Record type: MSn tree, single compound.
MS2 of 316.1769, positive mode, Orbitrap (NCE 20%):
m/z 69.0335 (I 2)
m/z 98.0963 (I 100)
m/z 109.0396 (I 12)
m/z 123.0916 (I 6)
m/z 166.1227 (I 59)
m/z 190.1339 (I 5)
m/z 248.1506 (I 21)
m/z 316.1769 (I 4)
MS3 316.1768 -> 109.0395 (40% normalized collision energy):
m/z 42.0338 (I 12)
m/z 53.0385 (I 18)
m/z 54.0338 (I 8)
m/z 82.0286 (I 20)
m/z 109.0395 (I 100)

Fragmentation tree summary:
C16H22N5O2+ -(C11H17N3O)-> C5H5N2O+
{"adduct": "[M+H]+", "formula": "C16H21N5O2", "smiles": "Cn1cc(-c2nc(C3CCCCCN3C(=O)C3CC3)no2)cn1"}
